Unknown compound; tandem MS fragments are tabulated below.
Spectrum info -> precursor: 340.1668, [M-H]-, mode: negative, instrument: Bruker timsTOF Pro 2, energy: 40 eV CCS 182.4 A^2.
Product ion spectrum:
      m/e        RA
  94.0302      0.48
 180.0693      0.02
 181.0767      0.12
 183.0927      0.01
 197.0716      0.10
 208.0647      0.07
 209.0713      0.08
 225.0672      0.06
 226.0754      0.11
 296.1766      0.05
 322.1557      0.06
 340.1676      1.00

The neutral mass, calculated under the [M-H]- assumption, is 340.1668 + 1.0073 = 341.1741 Da.
Searched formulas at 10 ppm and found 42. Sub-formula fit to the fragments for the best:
C19H23N3O3 +0.4 ppm, 100%
C9H21F2N9O3 +1.6 ppm, 98%
C17H28NO4P -4.5 ppm, 100%
C18H28ClNO3 -5.0 ppm, 100%
Result: C19H23N3O3 (+0.4 ppm, RDBE 10). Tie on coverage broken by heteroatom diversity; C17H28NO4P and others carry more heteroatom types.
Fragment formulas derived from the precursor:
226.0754 C13H10N2O2-, loss of C6H12NO
225.0672 C13H9N2O2-, loss of C6H13NO
209.0713 C13H9N2O-, loss of C6H13NO2
208.0647 C13H8N2O-, loss of C6H14NO2
197.0716 C12H9N2O-, loss of C7H13NO2
181.0767 C12H9N2-, loss of C7H13NO3
94.0302 C5H4NO-, loss of C14H18N2O2
Parts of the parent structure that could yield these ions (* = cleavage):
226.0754 *Cc1ccccc1NC(=O)c1cccnc1O
225.0672 *Cc1ccccc1NC(=O)c1cccnc1O
209.0713 *Cc1ccccc1NC(=O)c1cccnc1*
208.0647 *Cc1ccccc1NC(=O)c1cccnc1*
Structure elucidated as CC1CN(Cc2ccccc2NC(=O)c2cccnc2O)CC(C)O1; its formula is C19H23N3O3.
Isomers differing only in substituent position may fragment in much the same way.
